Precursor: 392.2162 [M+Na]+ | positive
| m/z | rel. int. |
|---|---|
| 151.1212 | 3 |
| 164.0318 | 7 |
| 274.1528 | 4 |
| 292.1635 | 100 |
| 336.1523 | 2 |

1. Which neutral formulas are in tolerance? C18H31N3O5 (+1.6 ppm), C16H36FN3OS2 (-3.8 ppm), C15H35N3O5S (-7.5 ppm); 36 CHNOPSFCl formulas within 10 ppm
2. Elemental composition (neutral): C18H31N3O5
3. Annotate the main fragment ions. 292.1635 C13H23N3NaO3+, 274.1528 C13H21N3NaO2+, 164.0318 C6H7NNaO3+
4. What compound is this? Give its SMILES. C1COC(=O)N1CCC(=O)NC1CCCCCC1NC(=O)OC(C)(C)C
5. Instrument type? Bruker timsTOF Pro 2
6. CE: 40 eV
7. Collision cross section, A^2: 195.6
